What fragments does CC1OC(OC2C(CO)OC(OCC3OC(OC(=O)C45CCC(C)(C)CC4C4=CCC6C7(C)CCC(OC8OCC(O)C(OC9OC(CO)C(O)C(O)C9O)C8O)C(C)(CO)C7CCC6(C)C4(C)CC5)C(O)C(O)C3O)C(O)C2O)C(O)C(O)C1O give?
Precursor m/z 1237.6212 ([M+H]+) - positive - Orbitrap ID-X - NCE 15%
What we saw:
(455.3521, 0.96)
(441.1638, 0.21)
(437.3416, 0.65)
(325.1141, 0.26) C12H21O10+
(309.1183, 1.00) C12H21O9+
(295.1028, 0.39) C11H19O9+
(279.1081, 0.93) C11H19O8+
(273.0971, 0.38) C12H17O7+
(259.0812, 0.23) C11H15O7+
(207.1748, 0.19)
(147.0649, 0.19) C6H11O4+
(129.0544, 0.23) C6H9O3+
